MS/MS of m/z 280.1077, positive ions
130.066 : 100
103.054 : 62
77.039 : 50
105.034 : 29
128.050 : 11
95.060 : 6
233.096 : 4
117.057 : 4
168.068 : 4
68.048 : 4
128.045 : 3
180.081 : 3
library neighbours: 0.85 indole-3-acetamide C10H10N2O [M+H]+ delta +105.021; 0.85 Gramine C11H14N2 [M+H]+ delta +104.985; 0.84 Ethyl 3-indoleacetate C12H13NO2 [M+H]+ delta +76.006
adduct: [M+H-CH3OH]+
neutral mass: 311.1270
formula: C17H17N3O3
fragments: 233.096 C15H11N3+; 130.066 C9H8N+; 128.050 C9H6N+; 117.057 C8H7N+; 95.060 C5H7N2+; 77.039 C6H5+
diagnostic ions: 130.066 = indolylmethyl (quinolinium); 77.039 = phenyl
groups: ester, amide, methoxy, benzene ring, indole
name: methyl 3-[2-(1H-indol-3-yl)acetamido]-5-methyl-1H-pyrrole-2-carboxylate
smiles: COC(=O)c1[nH]c(C)cc1NC(=O)Cc1c[nH]c2ccccc12
instrument: Bruker timsTOF Pro 2
collision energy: 60 eV
ccs: 164.5
